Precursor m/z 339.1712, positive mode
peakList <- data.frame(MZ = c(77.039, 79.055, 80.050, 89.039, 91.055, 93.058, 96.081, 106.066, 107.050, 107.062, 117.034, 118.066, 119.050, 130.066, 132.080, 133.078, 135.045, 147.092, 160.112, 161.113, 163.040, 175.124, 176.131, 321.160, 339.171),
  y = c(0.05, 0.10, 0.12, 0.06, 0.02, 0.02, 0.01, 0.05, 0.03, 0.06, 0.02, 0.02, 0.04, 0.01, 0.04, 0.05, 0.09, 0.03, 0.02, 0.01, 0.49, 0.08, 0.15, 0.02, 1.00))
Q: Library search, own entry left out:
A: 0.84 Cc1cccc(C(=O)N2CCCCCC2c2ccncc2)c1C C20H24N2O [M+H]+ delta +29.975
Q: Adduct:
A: [M+H]+
Q: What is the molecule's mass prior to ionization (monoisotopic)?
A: 338.1630
Q: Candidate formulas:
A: C20H22N2O3 (+2.6 ppm), C15H22F4N2O2 (+6.5 ppm), C13H19FN8O2 (+7.2 ppm), C20H25ClF2 (+7.8 ppm), C17H23F5O (-8.8 ppm); 45 CHNOPSFCl formulas within 10 ppm
Q: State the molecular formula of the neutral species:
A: C20H22N2O3
Q: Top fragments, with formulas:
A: 176.131 C11H16N2+; 163.040 C9H7O3+; 80.050 C5H6N+
Q: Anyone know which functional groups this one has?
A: carboxylic acid; amide; benzene ring; pyridine
Q: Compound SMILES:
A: O=C(O)Cc1cccc(C(=O)N2CCCCCC2c2ccncc2)c1
Q: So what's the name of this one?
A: 2-{3-[2-(pyridin-4-yl)azepane-1-carbonyl]phenyl}acetic acid
Q: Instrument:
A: Bruker timsTOF Pro 2
Q: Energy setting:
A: stepped 20/40/60 eV
Q: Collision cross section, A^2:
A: 183.6
